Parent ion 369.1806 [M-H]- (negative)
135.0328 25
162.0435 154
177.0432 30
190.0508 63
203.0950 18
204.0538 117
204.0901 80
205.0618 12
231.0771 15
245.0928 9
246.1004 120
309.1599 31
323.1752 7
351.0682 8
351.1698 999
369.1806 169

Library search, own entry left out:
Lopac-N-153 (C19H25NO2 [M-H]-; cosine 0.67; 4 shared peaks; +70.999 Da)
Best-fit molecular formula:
C21H26N2O4
Main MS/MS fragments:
351.1698 C21H23N2O3-; 246.1004 C13H14N2O3-; 204.0901 C11H12N2O2-; 204.0538 C10H8N2O3-; 162.0435 C8H6N2O2-
Inferred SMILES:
Cc1ccccc1CC(C)(C)NCC(O)c1ccc(O)c2c1OCC(=O)N2
MS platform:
Orbitrap ID-X
Which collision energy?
NCE 30%
